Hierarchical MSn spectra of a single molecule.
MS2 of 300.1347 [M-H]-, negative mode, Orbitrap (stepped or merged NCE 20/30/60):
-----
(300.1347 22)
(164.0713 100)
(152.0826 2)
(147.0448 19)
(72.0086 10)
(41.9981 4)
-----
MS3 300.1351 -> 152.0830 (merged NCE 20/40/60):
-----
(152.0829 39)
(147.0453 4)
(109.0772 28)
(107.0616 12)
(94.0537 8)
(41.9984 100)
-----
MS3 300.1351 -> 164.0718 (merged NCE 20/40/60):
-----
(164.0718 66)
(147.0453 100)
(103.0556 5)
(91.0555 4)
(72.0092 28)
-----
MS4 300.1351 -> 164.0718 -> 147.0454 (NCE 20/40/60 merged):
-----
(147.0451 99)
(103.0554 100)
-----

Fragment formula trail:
C16H18N3O3- -(C9H8O2)-> C7H10N3O-
C16H18N3O3- -(C7H8N2O)-> C9H10NO2- -(H3N)-> C9H7O2-
- What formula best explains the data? C16H19N3O3
- Enter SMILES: Cc1n[nH]c(C)c1CC(=O)NC(Cc1ccccc1)C(=O)O
